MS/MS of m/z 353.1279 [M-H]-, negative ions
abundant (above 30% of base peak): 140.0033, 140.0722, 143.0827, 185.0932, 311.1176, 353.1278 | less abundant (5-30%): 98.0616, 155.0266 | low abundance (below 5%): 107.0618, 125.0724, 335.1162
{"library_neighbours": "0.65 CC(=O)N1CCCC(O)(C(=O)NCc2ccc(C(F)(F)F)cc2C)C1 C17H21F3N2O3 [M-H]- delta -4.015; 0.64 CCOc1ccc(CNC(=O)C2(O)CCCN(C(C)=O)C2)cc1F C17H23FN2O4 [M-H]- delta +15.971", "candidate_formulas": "C17H23ClN2O4 (+1.5 ppm), C15H20ClFN6O (-5.5 ppm), C10H17F3N8O3 (-6.8 ppm), C11H21F2N6O3P (-8.2 ppm), C22H23ClO2 (-9.8 ppm); 76 CHNOPSFCl formulas within 10 ppm", "formula": "C17H23ClN2O4", "smiles": "COc1ccc(CCNC(=O)C2(O)CCCN(C(C)=O)C2)c(Cl)c1", "instrument": "Bruker timsTOF Pro 2", "collision_energy": "20/40/60 eV combined", "ccs": "186.8"}
